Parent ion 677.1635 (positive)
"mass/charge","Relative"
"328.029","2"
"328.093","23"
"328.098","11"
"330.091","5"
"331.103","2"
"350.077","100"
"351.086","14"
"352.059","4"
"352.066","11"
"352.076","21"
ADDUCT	[2M+Na]+
NEUTRAL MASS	327.0874
FORMULA	C15H18ClNO5
INSTRUMENT	Bruker timsTOF Pro 2
COLLISION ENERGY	20 eV
CCS	247.1
